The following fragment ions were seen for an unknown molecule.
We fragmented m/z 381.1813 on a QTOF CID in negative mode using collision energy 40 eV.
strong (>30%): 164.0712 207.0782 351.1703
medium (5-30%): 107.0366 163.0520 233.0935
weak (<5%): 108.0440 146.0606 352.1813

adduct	[M-H]-
fragments	351.1703 C21H23N2O3-; 207.0782 C10H11N2O3-; 164.0712 C9H10NO2-
formula	C22H26N2O4
smiles	CCC(=O)Nc1ccc(O)c(C(=O)N2CCCC(CO)(c3ccccc3)C2)c1
